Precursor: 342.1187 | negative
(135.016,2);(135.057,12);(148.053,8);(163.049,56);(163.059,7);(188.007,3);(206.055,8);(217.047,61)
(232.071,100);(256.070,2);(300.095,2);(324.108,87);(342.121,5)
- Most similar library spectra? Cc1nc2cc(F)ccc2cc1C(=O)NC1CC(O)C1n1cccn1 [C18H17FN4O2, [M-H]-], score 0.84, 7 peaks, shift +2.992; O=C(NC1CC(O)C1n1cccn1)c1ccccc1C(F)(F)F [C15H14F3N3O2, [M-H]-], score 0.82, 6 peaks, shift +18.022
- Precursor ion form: [M-H]-
- Neutral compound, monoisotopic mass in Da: 343.1256
- Formulas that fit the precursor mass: C14H16F3N5O2 (+1.1 ppm), C11H26ClN5OS2 (-2.2 ppm), C14H22ClN5OS (+7.6 ppm), C13H24Cl2FN3O2 (+8.8 ppm); 60 CHNOPSFCl formulas within 10 ppm
- Which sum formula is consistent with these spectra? C14H16F3N5O2
- Calculated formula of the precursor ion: C14H15F3N5O2-
- What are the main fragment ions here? 324.108 C14H13F3N5O-; 232.071 C9H9F3N3O-; 163.049 C6H6F3N2-
- SMILES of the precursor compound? CCn1cc(C(=O)NC2CC(O)C2n2cccn2)c(C(F)(F)F)n1
- Which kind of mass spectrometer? Bruker timsTOF Pro 2
- Energy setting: 20 eV
- CCS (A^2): 175.7
